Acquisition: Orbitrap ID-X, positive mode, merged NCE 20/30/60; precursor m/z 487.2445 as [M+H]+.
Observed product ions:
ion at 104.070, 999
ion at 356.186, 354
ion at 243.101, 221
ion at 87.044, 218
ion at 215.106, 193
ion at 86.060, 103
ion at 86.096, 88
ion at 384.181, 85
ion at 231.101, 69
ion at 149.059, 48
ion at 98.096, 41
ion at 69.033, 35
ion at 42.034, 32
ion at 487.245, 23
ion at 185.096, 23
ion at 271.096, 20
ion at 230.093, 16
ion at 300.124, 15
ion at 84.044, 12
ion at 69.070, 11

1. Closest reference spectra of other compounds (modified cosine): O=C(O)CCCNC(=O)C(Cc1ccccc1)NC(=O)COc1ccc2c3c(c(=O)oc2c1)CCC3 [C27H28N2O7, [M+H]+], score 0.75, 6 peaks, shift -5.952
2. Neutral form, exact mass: 486.2366
3. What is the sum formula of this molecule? C26H34N2O7
4. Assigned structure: Cc1c(OCC(=O)NC(CC(C)C)C(=O)NCCCC(=O)O)ccc2c3c(c(=O)oc12)CCCC3
5. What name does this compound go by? EiM07-17383
